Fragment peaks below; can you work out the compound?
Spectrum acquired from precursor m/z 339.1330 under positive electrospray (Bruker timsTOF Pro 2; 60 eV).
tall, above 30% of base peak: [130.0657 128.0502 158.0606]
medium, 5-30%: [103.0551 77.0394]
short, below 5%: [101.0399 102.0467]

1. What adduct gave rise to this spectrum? [M+H]+
2. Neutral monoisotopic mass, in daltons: 338.1242
3. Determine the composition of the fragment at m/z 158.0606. C10H8NO+
4. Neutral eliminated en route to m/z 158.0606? C7H10F3NO
5. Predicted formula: C17H17F3N2O2
6. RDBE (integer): 9
7. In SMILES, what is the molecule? C1CN(C(=O)c2cnc3ccccc3c2)CCCC1(O)C(F)(F)F
